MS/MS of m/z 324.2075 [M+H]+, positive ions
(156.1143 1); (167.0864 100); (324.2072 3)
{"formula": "C20H25N3O", "smiles": "CC(C(N)=O)N1CCN(C(c2ccccc2)c2ccccc2)CC1", "instrument": "Bruker timsTOF Pro 2", "collision_energy": "20 eV", "ccs": "177.0"}
